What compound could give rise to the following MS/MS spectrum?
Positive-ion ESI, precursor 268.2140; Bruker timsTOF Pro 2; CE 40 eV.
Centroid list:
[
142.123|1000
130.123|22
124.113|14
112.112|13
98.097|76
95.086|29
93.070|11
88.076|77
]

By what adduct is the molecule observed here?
[M+H]+
Give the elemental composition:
C13H25N5O
What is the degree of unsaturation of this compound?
4
Identify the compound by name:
{1-[(1-tert-butyl-1H-1,2,3,4-tetrazol-5-yl)methyl]azepan-2-yl}methanol
Structural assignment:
CC(C)(C)n1nnnc1CN1CCCCCC1CO
